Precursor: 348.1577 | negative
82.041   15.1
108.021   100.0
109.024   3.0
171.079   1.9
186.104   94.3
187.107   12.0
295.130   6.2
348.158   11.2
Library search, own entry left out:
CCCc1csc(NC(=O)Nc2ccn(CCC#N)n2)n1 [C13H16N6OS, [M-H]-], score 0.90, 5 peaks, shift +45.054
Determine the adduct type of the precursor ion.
[M-H]-
MONOISOTOPIC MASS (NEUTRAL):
349.1651
Give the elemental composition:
C18H19N7O
Resolved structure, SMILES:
Cc1ccccc1-c1cc(NC(=O)Nc2ccn(CCC#N)n2)n(C)n1
Compound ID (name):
1-[1-(2-cyanoethyl)-1H-pyrazol-3-yl]-3-[1-methyl-3-(2-methylphenyl)-1H-pyrazol-5-yl]urea
Instrument:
Bruker timsTOF Pro 2
Collision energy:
20 eV
CCS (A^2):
198.4
